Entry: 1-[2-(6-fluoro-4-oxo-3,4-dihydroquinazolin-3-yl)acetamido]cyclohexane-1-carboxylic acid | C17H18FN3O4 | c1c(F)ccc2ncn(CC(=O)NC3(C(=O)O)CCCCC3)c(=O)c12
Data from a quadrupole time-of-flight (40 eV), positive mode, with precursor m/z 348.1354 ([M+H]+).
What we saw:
81.0700|12 C6H9+
98.0973|25 C6H12N+
112.0395|6 C5H6NO2+
126.0921|11 C7H12NO+
138.0918|6 C8H12NO+
147.0357|14 C8H4FN2+
165.0465|100 C8H6FN2O+
177.0464|63 C9H6FN2O+
205.0413|24 C10H6FN2O2+
222.0678|26 C10H9FN3O2+
223.0524|9
302.1305|16 C16H17FN3O2+
